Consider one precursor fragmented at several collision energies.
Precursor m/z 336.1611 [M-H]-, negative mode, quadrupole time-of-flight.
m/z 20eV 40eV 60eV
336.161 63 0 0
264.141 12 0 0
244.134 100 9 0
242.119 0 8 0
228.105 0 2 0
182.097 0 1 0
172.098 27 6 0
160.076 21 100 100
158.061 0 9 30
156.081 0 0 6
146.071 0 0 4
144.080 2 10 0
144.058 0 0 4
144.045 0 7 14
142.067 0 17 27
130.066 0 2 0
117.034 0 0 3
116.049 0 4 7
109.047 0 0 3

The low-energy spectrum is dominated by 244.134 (C15H18NO2-), the high-energy spectrum by 160.076 (C10H10NO-).
- Main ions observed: 264.141 C15H19FNO2-, 244.134 C15H18NO2-, 172.098 C8H14NO3-, 160.076 C10H10NO-, 158.061 C10H8NO-, 144.045 C9H6NO-
- Neutral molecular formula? C18H24FNO4
- Connectivity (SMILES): CC(Cc1ccccc1F)C(=O)N(CCC(=O)O)CC1CCCO1
